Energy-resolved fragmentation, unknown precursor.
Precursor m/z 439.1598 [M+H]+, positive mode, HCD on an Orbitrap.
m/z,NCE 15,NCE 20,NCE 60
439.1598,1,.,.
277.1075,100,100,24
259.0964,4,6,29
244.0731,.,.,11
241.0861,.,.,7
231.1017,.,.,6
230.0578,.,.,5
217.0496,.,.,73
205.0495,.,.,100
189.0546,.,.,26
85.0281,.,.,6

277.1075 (C15H17O5+) dominates at low energy and 205.0495 (C11H9O4+) at high energy.
Assign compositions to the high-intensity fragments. 277.1075 C15H17O5+, 259.0964 C15H15O4+, 244.0731 C14H12O4+, 217.0496 C12H9O4+, 205.0495 C11H9O4+, 189.0546 C11H9O3+
What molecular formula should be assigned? C21H26O10
Propose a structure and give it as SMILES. C(C)(C)(OC1OC(CO)C(O)C(O)C1O)C1Cc2c(cc3oc(C)cc(=O)c3c2O)O1
Best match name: Monnieriside g
